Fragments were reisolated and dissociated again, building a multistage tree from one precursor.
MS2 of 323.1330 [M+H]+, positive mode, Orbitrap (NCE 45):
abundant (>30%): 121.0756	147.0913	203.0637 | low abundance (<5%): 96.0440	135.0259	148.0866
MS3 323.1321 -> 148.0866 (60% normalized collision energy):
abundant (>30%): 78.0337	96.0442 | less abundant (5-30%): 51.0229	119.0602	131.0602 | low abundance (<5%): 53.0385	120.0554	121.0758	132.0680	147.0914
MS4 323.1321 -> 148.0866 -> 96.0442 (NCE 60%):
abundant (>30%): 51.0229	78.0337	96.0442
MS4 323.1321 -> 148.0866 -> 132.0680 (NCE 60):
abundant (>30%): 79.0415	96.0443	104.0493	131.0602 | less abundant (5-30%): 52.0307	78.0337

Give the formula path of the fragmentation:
C18H19N4S+ -(C10H9NS)-> C8H10N3+ -(H2N)-> C8H8N2+
Formula	C18H18N4S
Smiles	c1ccc(-c2csc(N3CCN(c4ccccn4)CC3)n2)cc1
